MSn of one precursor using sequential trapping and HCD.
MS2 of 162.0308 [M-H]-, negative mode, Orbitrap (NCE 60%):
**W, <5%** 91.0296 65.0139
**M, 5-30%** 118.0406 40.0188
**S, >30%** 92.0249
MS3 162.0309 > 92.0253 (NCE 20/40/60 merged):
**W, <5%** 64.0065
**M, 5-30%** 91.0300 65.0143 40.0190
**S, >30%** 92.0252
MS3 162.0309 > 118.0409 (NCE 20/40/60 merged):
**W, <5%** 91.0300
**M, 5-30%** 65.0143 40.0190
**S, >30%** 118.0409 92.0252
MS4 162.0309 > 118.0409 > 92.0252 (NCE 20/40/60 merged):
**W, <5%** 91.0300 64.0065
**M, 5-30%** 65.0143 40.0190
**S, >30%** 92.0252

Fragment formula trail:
C7H4N3O2- -(CO2)-> C6H4N3- -(C2H2)-> C4H2N3-
Question: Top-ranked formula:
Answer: C7H5N3O2
Question: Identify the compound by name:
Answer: IMIDAZO[1,2-A]PYRIMIDINE-6-CARBOXYLIC ACID
Question: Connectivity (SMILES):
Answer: O=C(O)c1cnc2nccn2c1
